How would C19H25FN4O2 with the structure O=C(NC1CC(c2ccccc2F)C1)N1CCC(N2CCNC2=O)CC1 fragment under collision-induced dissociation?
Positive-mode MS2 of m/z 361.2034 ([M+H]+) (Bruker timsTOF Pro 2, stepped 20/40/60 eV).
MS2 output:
strong (>30%): 125.0714 [C6H9N2O+] 170.1291 [C8H16N3O+] 196.1086 [C9H14N3O2+]
medium (5-30%): 84.0813 [C5H10N+] 87.0558 [C3H7N2O+] 153.1027 [C8H13N2O+] 168.0772 [C7H10N3O2+] 361.2042 [C19H26FN4O2+]
weak (<5%): 82.0658 [C5H8N+] 109.0452 [C7H6F+] 149.0766 [C10H10F+]
